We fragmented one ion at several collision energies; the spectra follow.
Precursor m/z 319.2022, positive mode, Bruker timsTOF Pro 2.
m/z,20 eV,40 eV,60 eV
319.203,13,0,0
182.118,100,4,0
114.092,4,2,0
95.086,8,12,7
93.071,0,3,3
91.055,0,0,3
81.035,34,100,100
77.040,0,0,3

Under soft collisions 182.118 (C10H16NO2+) leads; under hard collisions 81.035 (C5H5O+) leads.
Question: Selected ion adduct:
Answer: [M+H]+
Question: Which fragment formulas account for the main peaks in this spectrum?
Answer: 182.118 C10H16NO2+, 95.086 C7H11+, 81.035 C5H5O+
Question: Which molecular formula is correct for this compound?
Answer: C18H26N2O3
Question: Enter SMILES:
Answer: O=C(NC(C1CC1)C1CC1)N(Cc1ccco1)CC1CCCO1
